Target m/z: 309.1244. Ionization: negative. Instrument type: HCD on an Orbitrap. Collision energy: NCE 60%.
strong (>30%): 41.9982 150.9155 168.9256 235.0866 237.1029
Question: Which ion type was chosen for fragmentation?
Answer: [M-H]-
Question: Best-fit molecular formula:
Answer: C18H18N2O3
Question: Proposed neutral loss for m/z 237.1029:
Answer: C3H4O2
Question: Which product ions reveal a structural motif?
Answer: 41.9982 = cyanate
Question: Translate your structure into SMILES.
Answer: CCOC(=O)c1c(C)[nH]c(C=C2C(=O)Nc3ccccc32)c1C
Question: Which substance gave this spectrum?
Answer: VEGF Receptor 2 Kinase Inhibitor I
